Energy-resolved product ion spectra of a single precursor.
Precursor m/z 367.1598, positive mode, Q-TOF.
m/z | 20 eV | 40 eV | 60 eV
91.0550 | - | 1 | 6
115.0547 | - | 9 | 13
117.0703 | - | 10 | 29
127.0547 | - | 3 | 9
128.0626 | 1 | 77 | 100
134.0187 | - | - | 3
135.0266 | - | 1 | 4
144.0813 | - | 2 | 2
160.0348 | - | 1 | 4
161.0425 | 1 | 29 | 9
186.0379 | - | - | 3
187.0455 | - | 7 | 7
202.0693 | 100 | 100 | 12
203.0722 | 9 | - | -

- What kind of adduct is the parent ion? [M+H]+
- List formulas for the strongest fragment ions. 202.0693 C12H12NS+
- Which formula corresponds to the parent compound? C20H22N4OS
- Annotated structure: C#CCCC1(CCC(=O)NC(C)c2ccc(-c3csc(C)n3)cc2)N=N1
